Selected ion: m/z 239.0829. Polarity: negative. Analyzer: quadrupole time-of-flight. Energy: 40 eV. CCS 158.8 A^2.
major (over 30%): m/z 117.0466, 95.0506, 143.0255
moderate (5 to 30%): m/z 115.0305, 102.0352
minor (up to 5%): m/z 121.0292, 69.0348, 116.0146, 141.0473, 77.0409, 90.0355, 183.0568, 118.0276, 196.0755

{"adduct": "[M-H]-", "neutral_mass": "240.0899", "precursor_ion": "C14H11N2O2-", "fragments": "143.0255 C8H3N2O-; 117.0466 C7H5N2-; 115.0305 C7H3N2-; 102.0352 C7H4N-; 95.0506 C6H7O-", "formula": "C14H12N2O2", "rdbe": "10", "groups": "amide; nitrile; benzene ring; furan", "smiles": "CCc1ccc(C(=O)Nc2ccc(C#N)cc2)o1"}
